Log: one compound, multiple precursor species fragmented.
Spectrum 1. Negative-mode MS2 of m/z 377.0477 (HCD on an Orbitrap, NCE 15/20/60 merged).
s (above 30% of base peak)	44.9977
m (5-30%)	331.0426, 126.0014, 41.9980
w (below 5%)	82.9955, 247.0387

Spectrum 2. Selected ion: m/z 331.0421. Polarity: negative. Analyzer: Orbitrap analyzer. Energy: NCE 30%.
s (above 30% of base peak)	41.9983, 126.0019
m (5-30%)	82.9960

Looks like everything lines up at 332.0495 from 377.0477 as [M+HCOO]-, 332.0494 from 331.0421 as [M-H]- neutral.
- Anyone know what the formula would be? C15H13ClN4OS
- Annotate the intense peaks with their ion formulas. from the [M+HCOO]- precursor, 331.0426 C15H12ClN4OS-; 126.0014 C5H4NOS-; 41.9980 CNO-
- Canonical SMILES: O=C(NCc1cn(Cc2ccccc2Cl)nn1)c1cccs1
